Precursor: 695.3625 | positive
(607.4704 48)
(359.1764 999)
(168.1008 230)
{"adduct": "[2M+Na]+", "neutral_mass": "336.1849", "formula": "C18H25FN2O3", "smiles": "CN(CC1(O)CCOCC1)C(=O)NC1CCCc2cc(F)ccc21", "instrument": "Bruker timsTOF Pro 2", "collision_energy": "60 eV", "ccs": "253.4"}
